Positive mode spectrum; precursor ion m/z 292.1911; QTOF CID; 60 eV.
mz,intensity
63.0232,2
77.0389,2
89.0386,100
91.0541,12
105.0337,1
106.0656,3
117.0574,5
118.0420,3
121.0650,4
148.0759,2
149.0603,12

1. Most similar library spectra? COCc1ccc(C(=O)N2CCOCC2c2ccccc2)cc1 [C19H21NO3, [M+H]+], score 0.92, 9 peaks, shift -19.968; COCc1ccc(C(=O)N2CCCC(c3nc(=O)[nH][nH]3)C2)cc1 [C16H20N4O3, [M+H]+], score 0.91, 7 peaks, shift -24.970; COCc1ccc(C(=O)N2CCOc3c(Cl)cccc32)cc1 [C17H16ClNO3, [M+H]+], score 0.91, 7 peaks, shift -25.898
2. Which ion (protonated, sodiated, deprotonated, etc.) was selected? [M+H]+
3. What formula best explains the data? C17H25NO3
4. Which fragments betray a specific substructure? 91.0541 = benzyl/tropylium; 77.0389 = phenyl
5. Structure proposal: COCc1ccc(C(=O)N(C(C)C)C2CCOCC2)cc1
6. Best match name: 4-(methoxymethyl)-N-(oxan-4-yl)-N-(propan-2-yl)benzamide
